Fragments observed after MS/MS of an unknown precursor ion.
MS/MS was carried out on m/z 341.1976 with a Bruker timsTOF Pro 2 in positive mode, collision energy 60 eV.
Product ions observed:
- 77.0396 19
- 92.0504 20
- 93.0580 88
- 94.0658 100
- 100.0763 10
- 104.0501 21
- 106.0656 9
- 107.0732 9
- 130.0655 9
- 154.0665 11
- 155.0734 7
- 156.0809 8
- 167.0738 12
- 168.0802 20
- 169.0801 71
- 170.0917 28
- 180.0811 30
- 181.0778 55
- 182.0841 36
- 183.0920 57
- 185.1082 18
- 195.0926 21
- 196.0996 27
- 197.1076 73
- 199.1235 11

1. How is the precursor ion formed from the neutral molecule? [M+H]+
2. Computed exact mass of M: 340.1899
3. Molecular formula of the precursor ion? C19H25N4O2+
4. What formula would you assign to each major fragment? 197.1076 C13H13N2+; 94.0658 C6H8N+; 93.0580 C6H7N+
5. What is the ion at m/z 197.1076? C13H13N2+
6. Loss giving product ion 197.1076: C6H12N2O2
7. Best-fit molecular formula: C19H24N4O2
8. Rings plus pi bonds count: 10
9. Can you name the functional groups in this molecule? amide, methoxy, tertiary amine, aniline nitrogen, benzene ring, pyridine, pyrrolidine
10. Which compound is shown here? (2S,4S)-4-methoxy-1-({6-[methyl(phenyl)amino]pyridin-3-yl}methyl)pyrrolidine-2-carboxamide
11. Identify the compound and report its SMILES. COC1CC(C(N)=O)N(Cc2ccc(N(C)c3ccccc3)nc2)C1
